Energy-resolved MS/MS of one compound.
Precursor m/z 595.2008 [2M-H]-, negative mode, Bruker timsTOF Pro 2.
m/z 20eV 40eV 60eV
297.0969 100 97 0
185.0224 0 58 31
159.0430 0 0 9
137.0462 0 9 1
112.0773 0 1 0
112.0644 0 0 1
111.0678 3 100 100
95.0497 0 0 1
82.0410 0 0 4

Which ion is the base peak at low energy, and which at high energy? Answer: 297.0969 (C13H12F3N4O-) and 111.0678 (C4H7N4-), respectively.
fragments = 297.0969 C13H12F3N4O-; 185.0224 C9H4F3O-; 111.0678 C4H7N4-
formula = C13H13F3N4O
smiles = c1ccc(CC(=O)NCc2n[nH]c(C)n2)cc1C(F)(F)F
name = N-[(5-methyl-1H-1,2,4-triazol-3-yl)methyl]-2-[3-(trifluoromethyl)phenyl]acetamide
